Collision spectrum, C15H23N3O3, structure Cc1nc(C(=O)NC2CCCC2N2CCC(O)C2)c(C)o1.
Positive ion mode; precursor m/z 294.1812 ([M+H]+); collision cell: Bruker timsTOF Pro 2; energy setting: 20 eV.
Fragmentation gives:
[
	124.0396 9 C6H6NO2+
	141.0662 7 C6H9N2O2+
	207.1132 100 C11H15N2O2+
	294.1816 73 C15H24N3O3+
]
CCS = 171.5
